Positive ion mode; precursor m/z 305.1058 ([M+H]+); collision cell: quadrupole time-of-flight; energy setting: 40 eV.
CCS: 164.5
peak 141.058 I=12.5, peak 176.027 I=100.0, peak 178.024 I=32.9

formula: C16H17ClN2O2
fragments: 176.027 C10H7ClN+; 141.058 C10H7N+
groups: carboxylic acid, tertiary amine, benzene ring, pyridine, piperidine, aryl chloride
smiles: O=C(O)C1CCCCN1Cc1ccc(Cl)c2cccnc12
